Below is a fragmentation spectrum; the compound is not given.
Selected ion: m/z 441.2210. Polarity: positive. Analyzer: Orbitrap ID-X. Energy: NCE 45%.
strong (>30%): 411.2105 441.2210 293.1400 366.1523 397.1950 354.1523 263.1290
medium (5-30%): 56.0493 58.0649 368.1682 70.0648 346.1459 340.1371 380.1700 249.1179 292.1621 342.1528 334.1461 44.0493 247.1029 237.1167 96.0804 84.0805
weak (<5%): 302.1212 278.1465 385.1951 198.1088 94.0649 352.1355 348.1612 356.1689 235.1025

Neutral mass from [M+H]+: 441.2210 - 1.0073 = 440.2137 Da.
Even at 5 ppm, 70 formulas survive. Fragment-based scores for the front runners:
C23H26F2N6O +0.2 ppm, 95%
C19H31F3N2O6 +0.7 ppm, 96%
C25H32N2O3S +0.8 ppm, 88%
C20H35F3N2OS2 -1.3 ppm, 92%
The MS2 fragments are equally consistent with C23H26F2N6O and with C19H31F3N2O6; C23H26F2N6O is the formula (+0.2 ppm, RDBE 13).
Consistent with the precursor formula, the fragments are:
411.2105 C22H25F2N6+, loss of formaldehyde (CH2O)
397.1950 C21H23F2N6+, loss of C2H4O
366.1523 C20H18F2N5+, loss of C3H9NO
354.1523 C19H18F2N5+, loss of C4H9NO
263.1290 C16H15N4+, loss of C7H12F2N2O
Portions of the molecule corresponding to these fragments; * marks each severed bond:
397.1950 *C(*)N1CCC(c2cc(Nc3cc(C#N)ccn3)nc(N3CCC(F)(F)C3)c2)CC1
366.1523 *CCC(CC*)c1cc(Nc2cc(C#N)ccn2)nc(N2CCC(F)(F)C2)c1
Any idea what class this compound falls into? Amines
Candidate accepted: N#Cc1ccnc(Nc2cc(C3CCN(C4COC4)CC3)cc(N3CCC(F)(F)C3)n2)c1, C23H26F2N6O.
